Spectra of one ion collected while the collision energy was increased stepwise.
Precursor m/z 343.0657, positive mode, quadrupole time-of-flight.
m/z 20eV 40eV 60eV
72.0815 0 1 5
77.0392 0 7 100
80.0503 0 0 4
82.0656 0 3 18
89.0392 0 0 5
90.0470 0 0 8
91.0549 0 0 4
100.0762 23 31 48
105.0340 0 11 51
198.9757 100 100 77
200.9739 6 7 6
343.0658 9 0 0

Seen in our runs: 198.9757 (C8H8BrO+) tops the low-energy scan, 77.0392 (C6H5+) tops the high-energy scan.
Adduct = [M+H]+
Fragments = 198.9757 C8H8BrO+, 105.0340 C7H5O+, 100.0762 C5H10NO+, 82.0656 C5H8N+, 77.0392 C6H5+
Formula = C14H19BrN2O3
Smiles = COc1ccc(CNC(=O)C2NCCOC2C)cc1Br
